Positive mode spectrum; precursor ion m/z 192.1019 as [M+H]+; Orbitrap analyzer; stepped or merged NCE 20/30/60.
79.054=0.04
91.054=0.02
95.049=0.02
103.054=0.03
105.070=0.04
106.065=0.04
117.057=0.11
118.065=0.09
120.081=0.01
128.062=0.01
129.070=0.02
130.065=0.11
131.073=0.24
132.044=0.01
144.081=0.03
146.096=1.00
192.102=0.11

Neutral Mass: 191.0946
Candidate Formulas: C11H13NO2 (0.0 ppm), C6H14ClN5 (+4.5 ppm)
Formula: C11H13NO2
Fragments: 146.096 C10H12N+, 131.073 C9H9N+, 130.065 C9H8N+, 118.065 C8H8N+, 117.057 C8H7N+, 106.065 C7H8N+, 105.070 C8H9+, 79.054 C6H7+
Neutral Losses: CH2O2 (formic acid (or H2O + CO)) to 146.096
Diagnostic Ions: 91.054 = benzyl/tropylium
Rdbe: 6
Smiles: CC1CC(C(=O)O)c2ccccc2N1
